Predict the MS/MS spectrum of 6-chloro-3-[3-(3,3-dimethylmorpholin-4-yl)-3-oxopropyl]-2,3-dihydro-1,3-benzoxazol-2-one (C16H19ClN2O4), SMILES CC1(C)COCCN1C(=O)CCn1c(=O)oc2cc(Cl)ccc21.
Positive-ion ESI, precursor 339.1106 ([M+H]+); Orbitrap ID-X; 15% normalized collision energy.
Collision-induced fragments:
big peaks (over 30%) | 267.0533, 98.0596
mid-size peaks (5 to 30%) | 339.1108, 224.0110
small peaks (up to 5%) | 95.0852
